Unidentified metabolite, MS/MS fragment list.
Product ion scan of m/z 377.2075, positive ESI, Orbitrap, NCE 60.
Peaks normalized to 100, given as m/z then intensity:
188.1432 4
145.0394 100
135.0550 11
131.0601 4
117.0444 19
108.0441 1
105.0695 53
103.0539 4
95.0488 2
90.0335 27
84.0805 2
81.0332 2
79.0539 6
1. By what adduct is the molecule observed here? [M+H]+
2. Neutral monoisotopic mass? 376.2012
3. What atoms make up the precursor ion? C21H25N6O+
4. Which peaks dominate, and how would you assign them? 105.0695 C8H9+, 90.0335 C6H4N+, 79.0539 C6H7+
5. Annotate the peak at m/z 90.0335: C6H4N+
6. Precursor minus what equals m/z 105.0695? C13H16N6O
7. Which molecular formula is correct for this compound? C21H24N6O
8. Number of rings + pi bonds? 13
9. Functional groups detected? amide; tertiary amine; benzene ring; pyrrolidine
10. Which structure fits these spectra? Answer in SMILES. O=C(NCC1CCN(CCc2ccccc2)C1)c1ccc(-n2cnnn2)cc1
